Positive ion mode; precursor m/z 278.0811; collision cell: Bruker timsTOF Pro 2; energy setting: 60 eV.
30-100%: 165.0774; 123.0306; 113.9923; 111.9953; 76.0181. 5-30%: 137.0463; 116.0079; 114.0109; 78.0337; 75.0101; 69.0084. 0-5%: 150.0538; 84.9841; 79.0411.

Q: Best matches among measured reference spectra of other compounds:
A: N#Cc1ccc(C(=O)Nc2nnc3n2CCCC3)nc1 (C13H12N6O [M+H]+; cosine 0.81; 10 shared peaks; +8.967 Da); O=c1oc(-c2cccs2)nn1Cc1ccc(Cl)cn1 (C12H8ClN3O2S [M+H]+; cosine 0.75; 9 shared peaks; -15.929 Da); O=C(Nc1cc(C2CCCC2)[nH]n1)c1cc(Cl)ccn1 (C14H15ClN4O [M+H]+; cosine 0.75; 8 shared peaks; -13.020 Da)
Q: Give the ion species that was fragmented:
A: [M+H]+
Q: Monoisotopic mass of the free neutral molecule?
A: 277.0730
Q: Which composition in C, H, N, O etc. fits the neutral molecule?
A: C12H12ClN5O
Q: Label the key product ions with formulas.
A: 165.0774 C7H9N4O+; 137.0463 C5H5N4O+; 123.0306 C4H3N4O+; 114.0109 C5H5ClN+; 111.9953 C5H3ClN+; 78.0337 C5H4N+; 76.0181 C5H2N+; 75.0101 C5HN+
Q: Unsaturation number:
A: 9
Q: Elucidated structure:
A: O=C(Nc1nnc2n1CCCC2)c1ccc(Cl)cn1
